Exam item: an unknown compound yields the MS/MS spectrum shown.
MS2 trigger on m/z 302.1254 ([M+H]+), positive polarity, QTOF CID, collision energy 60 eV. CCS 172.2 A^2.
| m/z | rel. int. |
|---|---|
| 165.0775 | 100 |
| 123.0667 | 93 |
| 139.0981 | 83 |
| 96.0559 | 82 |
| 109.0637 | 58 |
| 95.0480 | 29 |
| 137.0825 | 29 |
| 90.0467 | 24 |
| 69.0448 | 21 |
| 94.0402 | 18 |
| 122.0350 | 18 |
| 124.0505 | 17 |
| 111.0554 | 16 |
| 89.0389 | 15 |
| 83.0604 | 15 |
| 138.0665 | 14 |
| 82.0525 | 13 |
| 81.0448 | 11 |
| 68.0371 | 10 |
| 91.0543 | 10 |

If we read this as [M+H]+, the neutral should be 302.1254 - 1.0073 = 301.1181 Da.
Of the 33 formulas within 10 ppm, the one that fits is C14H15N5O3 (+2.1 ppm, RDBE 10).
Taking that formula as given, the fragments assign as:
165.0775 C7H9N4O+, loss of C7H7NO2
139.0981 C6H11N4+, loss of C8H5NO3
137.0825 C6H9N4+, loss of C8H7NO3
124.0505 C5H6N3O+, loss of C9H10N2O2
123.0667 C5H7N4+, loss of C9H9NO3
122.0350 C5H4N3O+, loss of C9H12N2O2
96.0559 C4H6N3+, loss of C10H10N2O3
94.0402 C4H4N3+, loss of C10H12N2O3
90.0467 C7H6+, loss of C7H10N5O3
Pretty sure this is CN(C)c1ncncc1NC(=O)Cc1ccc([N+](=O)[O-])cc1 - formula checks out as C14H15N5O3.
